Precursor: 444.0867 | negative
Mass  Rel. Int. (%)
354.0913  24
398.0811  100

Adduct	[M+HCOO]-
Formula	C19H17N3O5S
Neutral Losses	CH2O2 (formic acid from the adduct) to 398.0811
Smiles	c1(Cn2cccn2)ccc(C(=O)Nc2cc(C(=O)O)cc(S(C)(=O)=O)c2)cc1
Instrument	Orbitrap ID-X
Collision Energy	20% (normalized)
